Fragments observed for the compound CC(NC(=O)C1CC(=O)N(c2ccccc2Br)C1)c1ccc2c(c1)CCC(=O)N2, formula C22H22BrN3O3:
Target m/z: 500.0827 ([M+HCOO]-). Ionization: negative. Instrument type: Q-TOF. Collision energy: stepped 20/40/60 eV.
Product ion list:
{98.0252;60,146.0608;36,172.0755;67,243.1141;63,253.0986;30,271.1097;999,280.9940;20,454.0777;62}
Collision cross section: 209.8
